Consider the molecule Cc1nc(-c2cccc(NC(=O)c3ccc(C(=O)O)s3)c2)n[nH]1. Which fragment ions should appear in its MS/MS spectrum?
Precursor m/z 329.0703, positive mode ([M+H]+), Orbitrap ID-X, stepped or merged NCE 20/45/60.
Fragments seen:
57.045,4.2%
82.995,9.5% = C4H3S+
110.990,100.0% = C5H3OS+
154.980,89.6% = C6H3O3S+
158.071,8.1% = C9H8N3+
173.082,5.1% = C9H9N4+
175.098,6.4% = C9H11N4+
201.077,60.5% = C10H9N4O+
250.085,3.1%
285.080,6.0% = C14H13N4OS+
311.060,25.2% = C15H11N4O2S+
329.070,77.3% = C15H13N4O3S+
